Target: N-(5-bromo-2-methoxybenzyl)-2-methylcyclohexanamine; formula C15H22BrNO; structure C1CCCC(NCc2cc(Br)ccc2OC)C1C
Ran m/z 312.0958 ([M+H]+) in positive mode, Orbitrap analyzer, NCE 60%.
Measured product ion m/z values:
m/z 55.0540 <0.09> C4H7+ | 89.0382 <0.06> C7H5+ | 90.0460 <0.24> C7H6+ | 91.0539 <0.09> C7H7+ | 92.0617 <0.24> C7H8+ | 119.0488 <0.02> C8H7O+ | 120.0566 <0.08> C8H8O+ | 168.9644 <1.00> C7H6Br+ | 170.9801 <0.11> C7H8Br+ | 184.9593 <0.03> C7H6BrO+ | 186.9750 <0.08> C7H8BrO+ | 198.9750 <0.35> C8H8BrO+
